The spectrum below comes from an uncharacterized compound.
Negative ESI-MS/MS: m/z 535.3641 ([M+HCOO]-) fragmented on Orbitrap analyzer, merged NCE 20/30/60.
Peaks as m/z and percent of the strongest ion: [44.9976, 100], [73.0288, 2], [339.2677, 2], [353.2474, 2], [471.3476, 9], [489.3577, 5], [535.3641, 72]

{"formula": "C30H50O5", "name": "Alisol A", "smiles": "CC(CC(O)C(O)C(C)(C)O)C1=C2CC(O)C3C4(C)CCC(=O)C(C)(C)C4CCC3(C)C2(C)CC1", "reported_from": "Alisma plantago-aquatica"}
